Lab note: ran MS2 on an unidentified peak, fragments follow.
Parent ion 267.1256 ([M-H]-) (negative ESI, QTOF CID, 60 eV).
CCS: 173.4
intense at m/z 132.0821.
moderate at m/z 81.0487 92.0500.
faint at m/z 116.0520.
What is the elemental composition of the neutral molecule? C15H16N4O
Tentative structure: Cn1cc(C(=O)Nc2ccc(C(C)(C)C#N)cc2)cn1
Substance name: N-[4-(1-cyano-1-methylethyl)phenyl]-1-methyl-1H-pyrazole-4-carboxamide
